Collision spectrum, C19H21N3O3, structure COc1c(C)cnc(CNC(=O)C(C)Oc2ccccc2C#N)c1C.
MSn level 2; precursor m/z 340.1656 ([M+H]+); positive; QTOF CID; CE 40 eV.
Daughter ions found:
intense (> 30 %): [165.1027]
moderate (5–30 %): [120.0811 150.0916 162.0916 163.0990 164.1069]
faint (≤ 5 %): [93.0700 136.0754 146.0602 191.0945 203.1174 221.1281 222.1362]
Ion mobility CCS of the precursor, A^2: 178.5
